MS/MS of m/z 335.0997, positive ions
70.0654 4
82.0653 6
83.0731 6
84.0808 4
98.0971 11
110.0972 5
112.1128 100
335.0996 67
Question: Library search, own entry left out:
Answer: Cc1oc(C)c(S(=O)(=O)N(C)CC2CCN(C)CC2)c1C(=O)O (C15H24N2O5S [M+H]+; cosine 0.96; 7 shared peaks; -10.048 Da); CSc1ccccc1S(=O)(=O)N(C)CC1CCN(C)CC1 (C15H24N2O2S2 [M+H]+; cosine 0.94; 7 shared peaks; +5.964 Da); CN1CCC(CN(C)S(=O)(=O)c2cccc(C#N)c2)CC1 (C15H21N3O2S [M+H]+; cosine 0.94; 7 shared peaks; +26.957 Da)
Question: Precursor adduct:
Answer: [M+H]+
Question: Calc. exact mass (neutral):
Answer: 334.0918
Question: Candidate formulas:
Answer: C14H20ClFN2O2S (+1.9 ppm), C14H23ClN2OS2 (-4.8 ppm), C9H23ClN4O3S2 (+7.2 ppm); 90 CHNOPSFCl formulas within 10 ppm
Question: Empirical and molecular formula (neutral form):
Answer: C14H20ClFN2O2S
Question: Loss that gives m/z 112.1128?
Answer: C7H7ClFNO2S
Question: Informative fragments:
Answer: 84.0808 = tetrahydropyridinium (piperidine type)
Question: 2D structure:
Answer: CN1CCC(CN(C)S(=O)(=O)c2ccc(F)cc2Cl)CC1
Question: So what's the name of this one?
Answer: 2-chloro-4-fluoro-N-methyl-N-[(1-methylpiperidin-4-yl)methyl]benzene-1-sulfonamide
Question: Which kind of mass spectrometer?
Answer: Bruker timsTOF Pro 2
Question: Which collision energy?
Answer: stepped 20/40/60 eV
Question: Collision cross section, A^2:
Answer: 167.8
